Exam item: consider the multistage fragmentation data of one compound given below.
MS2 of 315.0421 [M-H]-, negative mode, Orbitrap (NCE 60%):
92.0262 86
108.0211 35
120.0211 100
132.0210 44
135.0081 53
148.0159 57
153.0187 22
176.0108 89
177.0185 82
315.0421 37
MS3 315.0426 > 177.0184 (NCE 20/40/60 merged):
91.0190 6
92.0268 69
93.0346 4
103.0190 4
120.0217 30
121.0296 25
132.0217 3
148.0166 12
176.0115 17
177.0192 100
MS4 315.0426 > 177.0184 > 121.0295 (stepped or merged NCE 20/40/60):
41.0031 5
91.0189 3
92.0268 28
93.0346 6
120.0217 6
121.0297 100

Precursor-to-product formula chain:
C17H12ClO4- -(C8H7Cl)-> C9H5O4- -(C2O2)-> C7H5O2-
Which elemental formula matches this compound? C17H13ClO4. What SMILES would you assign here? Cc1cc(Oc2coc3cc(O)ccc3c2=O)cc(C)c1Cl.
